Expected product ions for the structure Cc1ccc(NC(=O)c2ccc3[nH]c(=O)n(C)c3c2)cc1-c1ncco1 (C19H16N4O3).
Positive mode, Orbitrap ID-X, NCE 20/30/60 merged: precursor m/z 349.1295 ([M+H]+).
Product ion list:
- high (>30%): 149.0710	165.0656	175.0503	349.1296
- mid (5-30%): 119.0601	147.0550	173.0711	175.0866	201.0661
- low (<5%): 92.0491	145.0758	179.0452
